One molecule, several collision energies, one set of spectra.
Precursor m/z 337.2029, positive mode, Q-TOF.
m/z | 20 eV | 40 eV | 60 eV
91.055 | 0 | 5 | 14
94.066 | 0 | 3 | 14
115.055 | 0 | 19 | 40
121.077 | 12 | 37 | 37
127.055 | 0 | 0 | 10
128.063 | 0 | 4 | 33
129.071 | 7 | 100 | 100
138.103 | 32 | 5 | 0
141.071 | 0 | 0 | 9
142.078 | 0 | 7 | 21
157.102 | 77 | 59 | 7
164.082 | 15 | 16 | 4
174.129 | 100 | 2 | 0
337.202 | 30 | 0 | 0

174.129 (C12H16N+) dominates at low energy and 129.071 (C10H9+) at high energy.
ADDUCT: [M+H]+
FRAGMENTS: 174.129 C12H16N+; 164.082 C8H10N3O+; 157.102 C12H13+; 142.078 C11H10+; 138.103 C7H12N3+; 129.071 C10H9+; 128.063 C10H8+; 121.077 C7H9N2+
FORMULA: C20H24N4O
SMILES: O=C(NCC1CC12CCc1ccccc12)NC1CCc2[nH]ncc2C1
NAME: 3-({2',3'-dihydrospiro[cyclopropane-1,1'-inden]-3-yl}methyl)-1-(4,5,6,7-tetrahydro-1H-indazol-5-yl)urea
